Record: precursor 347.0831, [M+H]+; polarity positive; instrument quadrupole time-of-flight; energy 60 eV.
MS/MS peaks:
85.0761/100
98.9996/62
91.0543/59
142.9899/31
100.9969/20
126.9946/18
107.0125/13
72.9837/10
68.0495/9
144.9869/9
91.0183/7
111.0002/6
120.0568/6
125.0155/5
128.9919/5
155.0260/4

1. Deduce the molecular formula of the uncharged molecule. C14H19ClN2O4S
2. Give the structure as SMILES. O(CC)c1cc(S(=O)(=O)N2CCN(C(C)=O)CC2)ccc1Cl
